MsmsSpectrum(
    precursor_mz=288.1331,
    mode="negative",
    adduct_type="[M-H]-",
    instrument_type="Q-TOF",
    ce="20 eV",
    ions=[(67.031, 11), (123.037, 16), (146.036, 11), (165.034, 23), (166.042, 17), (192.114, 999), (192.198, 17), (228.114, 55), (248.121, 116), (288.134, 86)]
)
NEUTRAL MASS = 289.1402
FORMULA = C13H18F3N3O
RDBE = 5
GROUPS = amide, pyrazole, trifluoromethyl
NAME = N-cyclohexyl-N-(3,3,3-trifluoropropyl)-1H-pyrazole-3-carboxamide
SMILES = O=C(c1cc[nH]n1)N(CCC(F)(F)F)C1CCCCC1
